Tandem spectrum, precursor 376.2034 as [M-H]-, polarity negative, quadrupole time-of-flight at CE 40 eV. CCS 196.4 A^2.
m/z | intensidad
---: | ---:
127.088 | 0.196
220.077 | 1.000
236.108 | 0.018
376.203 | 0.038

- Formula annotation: C23H27N3O2
- Which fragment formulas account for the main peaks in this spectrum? 220.077 C15H10NO-, 127.088 C6H11N2O-
- Assigned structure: C1CCC(C(=O)NCC(c2ccc(OC)cc2)c2c[nH]c3ccccc23)N1C
